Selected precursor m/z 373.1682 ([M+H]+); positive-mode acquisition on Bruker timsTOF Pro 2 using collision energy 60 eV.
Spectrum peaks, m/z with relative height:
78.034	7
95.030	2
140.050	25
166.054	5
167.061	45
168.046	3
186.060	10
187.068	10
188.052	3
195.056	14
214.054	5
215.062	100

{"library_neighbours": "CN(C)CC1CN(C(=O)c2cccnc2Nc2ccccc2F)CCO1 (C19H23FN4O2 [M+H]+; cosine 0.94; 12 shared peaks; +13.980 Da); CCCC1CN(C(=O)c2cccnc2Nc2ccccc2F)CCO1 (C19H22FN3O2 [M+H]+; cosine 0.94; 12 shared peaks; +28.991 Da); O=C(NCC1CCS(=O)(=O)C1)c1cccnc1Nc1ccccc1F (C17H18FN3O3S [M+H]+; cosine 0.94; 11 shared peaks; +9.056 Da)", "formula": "C19H21FN4O3", "smiles": "CC(=O)NCC1CN(C(=O)c2cccnc2Nc2ccccc2F)CCO1"}
